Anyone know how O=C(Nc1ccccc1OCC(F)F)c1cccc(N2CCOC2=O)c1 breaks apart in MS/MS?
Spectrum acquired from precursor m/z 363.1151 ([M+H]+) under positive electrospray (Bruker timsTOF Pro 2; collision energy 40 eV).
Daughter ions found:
| m/z | rel. int. | ion |
|---|---|---|
| 190.0506 | 100 |  |
| 162.0555 | 45 | C9H8NO2+ |
| 91.0545 | 12 | C7H7+ |
| 134.0605 | 11 | C8H8NO+ |
| 106.0655 | 10 | C7H8N+ |
| 118.0653 | 6 | C8H8N+ |
| 117.0575 | 5 | C8H7N+ |
| 116.0498 | 2 | C8H6N+ |
| 105.0341 | 2 |  |
Collision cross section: 180.5
